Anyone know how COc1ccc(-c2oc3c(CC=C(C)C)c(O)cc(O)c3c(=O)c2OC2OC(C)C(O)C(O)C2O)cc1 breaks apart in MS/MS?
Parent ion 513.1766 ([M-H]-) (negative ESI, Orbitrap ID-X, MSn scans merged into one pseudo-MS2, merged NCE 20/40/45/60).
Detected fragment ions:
123.0451 5
133.0294 3
217.0501 11
251.0343 4
267.0290 7
268.0368 6
279.0289 12
280.0367 6
295.0600 5
296.0314 5
305.0809 3
308.0315 10
309.1120 3
311.0550 10
323.0546 11
323.0913 40
351.0859 50
366.1095 30
367.1173 7
513.1749 100
